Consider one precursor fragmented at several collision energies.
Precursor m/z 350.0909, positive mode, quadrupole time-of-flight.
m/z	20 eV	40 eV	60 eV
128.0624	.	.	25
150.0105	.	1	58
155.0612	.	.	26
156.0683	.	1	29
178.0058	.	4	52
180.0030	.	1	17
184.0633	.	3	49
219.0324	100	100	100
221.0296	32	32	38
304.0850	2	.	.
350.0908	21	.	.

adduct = [M+H]+
fragments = 219.0324 C11H8ClN2O+, 156.0683 C10H8N2+, 155.0612 C10H7N2+
formula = C16H16ClN3O4
smiles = Cn1cc(C(=O)N2CCOC(C(=O)O)C2)c(-c2ccccc2Cl)n1
name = 4-[3-(2-chlorophenyl)-1-methyl-1H-pyrazole-4-carbonyl]morpholine-2-carboxylic acid
